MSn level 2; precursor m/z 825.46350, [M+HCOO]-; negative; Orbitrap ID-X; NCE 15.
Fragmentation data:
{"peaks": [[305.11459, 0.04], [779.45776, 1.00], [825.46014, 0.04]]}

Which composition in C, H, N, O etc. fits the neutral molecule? C42H68O13. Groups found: alcohol, glycoside. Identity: saikosaponin B. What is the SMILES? OC1C(C)OC(OC2CCC3(C)C(CCC4(C)C3C=CC3=C5CC(C)(C)CCC5(CO)C(O)CC34C)C2(C)CO)C(O)C1OC1OC(CO)C(O)C(O)C1O. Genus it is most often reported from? Bupleurum.
